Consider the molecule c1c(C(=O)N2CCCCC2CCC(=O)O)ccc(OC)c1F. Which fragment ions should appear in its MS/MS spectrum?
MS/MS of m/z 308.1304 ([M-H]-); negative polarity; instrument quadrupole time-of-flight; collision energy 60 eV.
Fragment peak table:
**+++ (over 30%)** 110.018
**++ (5 to 30%)** 75.024 / 89.003 / 90.011 / 105.035 / 165.036
**+ (up to 5%)** 125.040 / 166.032
Collision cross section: 172.7
